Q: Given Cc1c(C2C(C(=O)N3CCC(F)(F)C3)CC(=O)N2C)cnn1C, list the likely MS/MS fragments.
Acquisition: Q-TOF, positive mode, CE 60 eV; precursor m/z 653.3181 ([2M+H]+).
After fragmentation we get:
{"mz_array": [192.1143, 220.1084, 231.0938], "intensity_array": [1000, 928, 187], "ann": ["", "C11H14N3O2+", "C10H13F2N2O2+"]}
CCS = 261.5
